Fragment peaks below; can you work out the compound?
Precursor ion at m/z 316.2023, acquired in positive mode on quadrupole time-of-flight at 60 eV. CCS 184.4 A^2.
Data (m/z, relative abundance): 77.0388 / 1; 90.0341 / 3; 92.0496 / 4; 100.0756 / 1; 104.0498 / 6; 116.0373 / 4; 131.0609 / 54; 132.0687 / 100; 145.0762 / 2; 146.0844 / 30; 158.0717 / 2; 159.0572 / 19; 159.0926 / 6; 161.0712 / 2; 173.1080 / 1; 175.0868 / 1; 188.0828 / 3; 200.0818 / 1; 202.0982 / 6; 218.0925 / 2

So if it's [M+H]+, the molecule itself is 316.2023 - 1.0073 = 315.1950 Da.
Candidates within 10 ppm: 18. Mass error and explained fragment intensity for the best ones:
C18H25N3O2 +1.1 ppm, 91%
C11H22FN9O +6.0 ppm, 59%
C14H21N9 +9.6 ppm, 86%
The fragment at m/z 188.0828 argues against C14H21N9, since only C18H25N3O2 gives a fit, namely C10H10N3O+.
Best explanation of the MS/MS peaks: C18H25N3O2 (+1.1 ppm, RDBE 8).
Peak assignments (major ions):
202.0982 C11H12N3O+, loss of C7H14O
188.0828 C10H10N3O+, loss of C8H16O
159.0572 C9H7N2O+, loss of C9H19NO
132.0687 C8H8N2+, loss of C10H18NO2
131.0609 C8H7N2+, loss of C10H19NO2
116.0373 C7H4N2+, loss of C11H22NO2
92.0496 C6H6N+, loss of C12H20N2O2
Bond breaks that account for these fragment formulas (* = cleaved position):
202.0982 *CCN(*)C(=O)c1ccc2c(c1)ncn2C
188.0828 *CN(*)C(=O)c1ccc2c(c1)ncn2C
159.0572 *C(=O)c1ccc2c(c1)ncn2C
132.0687 *c1ccc2c(c1)ncn2C
The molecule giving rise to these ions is CC(C)CC1CCOCCN1C(=O)c1ccc2c(c1)ncn2C (C18H25N3O2).
Stereochemistry: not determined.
